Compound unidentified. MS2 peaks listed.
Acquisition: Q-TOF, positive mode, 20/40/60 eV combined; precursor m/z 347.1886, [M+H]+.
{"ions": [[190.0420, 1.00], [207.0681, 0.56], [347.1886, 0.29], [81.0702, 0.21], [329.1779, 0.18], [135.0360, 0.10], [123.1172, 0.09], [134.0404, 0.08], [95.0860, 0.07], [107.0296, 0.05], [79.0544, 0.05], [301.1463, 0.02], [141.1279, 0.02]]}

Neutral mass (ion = [M+H]+): 347.1886 - 1.0073 = 346.1813 Da.
Only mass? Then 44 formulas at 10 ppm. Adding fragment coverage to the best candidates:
C19H27N2O2P +0.9 ppm, 95%
C18H23FN4O2 +2.4 ppm, 100%
C13H26N6O3S +7.6 ppm, 94%
Fragment-based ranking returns C18H23FN4O2; error = +2.4 ppm, RDBE = 9.
Interpreting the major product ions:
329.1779 C18H22FN4O+, loss of water (H2O)
207.0681 C9H8FN4O+, loss of C9H16O
190.0420 C9H5FN3O+, loss of C9H19NO
123.1172 C9H15+, loss of C9H9FN4O2
95.0860 C7H11+, loss of C11H13FN4O2
81.0702 C6H9+, loss of C12H15FN4O2
79.0544 C6H7+, loss of C12H17FN4O2
Formula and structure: C18H23FN4O2; O=C(NC(CCO)C1CCCCC1)c1cnn(-c2ccc(F)cc2)n1
